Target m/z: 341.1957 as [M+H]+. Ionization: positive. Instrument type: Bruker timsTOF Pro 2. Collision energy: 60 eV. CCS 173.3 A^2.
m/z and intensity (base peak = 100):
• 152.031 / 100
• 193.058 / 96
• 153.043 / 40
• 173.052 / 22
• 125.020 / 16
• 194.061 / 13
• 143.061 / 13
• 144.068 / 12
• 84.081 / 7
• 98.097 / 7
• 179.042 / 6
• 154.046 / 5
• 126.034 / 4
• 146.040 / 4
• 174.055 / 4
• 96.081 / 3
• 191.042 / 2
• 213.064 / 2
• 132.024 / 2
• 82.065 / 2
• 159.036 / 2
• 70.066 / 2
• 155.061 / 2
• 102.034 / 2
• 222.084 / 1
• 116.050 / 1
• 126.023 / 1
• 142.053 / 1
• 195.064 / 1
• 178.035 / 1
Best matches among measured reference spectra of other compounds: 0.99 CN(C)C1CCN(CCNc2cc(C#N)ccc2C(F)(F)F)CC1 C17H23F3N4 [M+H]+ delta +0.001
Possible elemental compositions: C16H30F2O3S (+0.2 ppm), C11H28N6O4S (-2.5 ppm), C17H23F3N4 (+2.8 ppm); 36 CHNOPSFCl formulas within 10 ppm
Write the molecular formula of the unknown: C17H23F3N4
Give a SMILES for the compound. CN(C)C1CCN(CCNc2ccc(C(F)(F)F)c(C#N)c2)CC1
Name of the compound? 5-({2-[4-(dimethylamino)piperidin-1-yl]ethyl}amino)-2-(trifluoromethyl)benzonitrile
